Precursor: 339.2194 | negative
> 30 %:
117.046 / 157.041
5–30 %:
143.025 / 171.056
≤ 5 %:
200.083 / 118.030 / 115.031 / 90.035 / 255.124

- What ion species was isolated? [M-H]-
- Candidate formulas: C20H28N4O (+1.1 ppm), C17H29FN4O2 (-2.3 ppm), C15H28F4N4 (+4.9 ppm); 22 CHNOPSFCl formulas within 10 ppm
- Molecular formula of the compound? C20H28N4O
- Assign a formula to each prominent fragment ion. 200.083 C11H10N3O-; 171.056 C10H7N2O-; 157.041 C9H5N2O-; 143.025 C8H3N2O-; 117.046 C7H5N2-
- Which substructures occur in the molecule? amide, tertiary amine, nitrile, benzene ring, piperazine
- Suggested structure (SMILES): N#Cc1ccc(NC(=O)CCN2CCN(C3CCCCC3)CC2)cc1
- Proper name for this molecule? N-(4-cyanophenyl)-3-(4-cyclohexylpiperazin-1-yl)propanamide
- Which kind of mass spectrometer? Bruker timsTOF Pro 2
- Collision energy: 60 eV
- Collision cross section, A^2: 198.5
